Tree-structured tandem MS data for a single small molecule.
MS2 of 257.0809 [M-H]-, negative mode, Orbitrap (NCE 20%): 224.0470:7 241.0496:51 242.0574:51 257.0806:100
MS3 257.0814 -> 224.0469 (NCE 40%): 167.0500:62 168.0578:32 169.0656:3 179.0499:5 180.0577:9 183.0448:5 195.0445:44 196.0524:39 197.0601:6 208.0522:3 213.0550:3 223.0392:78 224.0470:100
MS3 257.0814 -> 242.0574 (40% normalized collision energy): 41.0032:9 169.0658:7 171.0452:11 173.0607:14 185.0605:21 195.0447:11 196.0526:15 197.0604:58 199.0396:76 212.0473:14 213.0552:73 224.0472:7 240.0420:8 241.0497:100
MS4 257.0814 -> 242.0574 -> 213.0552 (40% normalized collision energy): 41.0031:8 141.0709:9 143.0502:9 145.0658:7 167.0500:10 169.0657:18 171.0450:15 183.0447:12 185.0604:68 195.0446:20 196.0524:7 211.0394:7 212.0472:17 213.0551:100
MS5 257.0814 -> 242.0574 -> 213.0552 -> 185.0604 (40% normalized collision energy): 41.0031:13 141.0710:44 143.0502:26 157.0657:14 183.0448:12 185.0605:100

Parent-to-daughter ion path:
C15H13O4- -(CH5O)-> C14H8O3-
C15H13O4- -(CH3)-> C14H10O4- -(CHO)-> C13H9O3- -(CO)-> C12H9O2-
1. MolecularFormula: C15H14O4
2. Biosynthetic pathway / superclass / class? Shikimates and Phenylpropanoids; Stilbenoids
3. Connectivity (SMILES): COc1cc(C=Cc2cc(O)cc(O)c2)ccc1O
4. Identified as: Isorhapontigenin
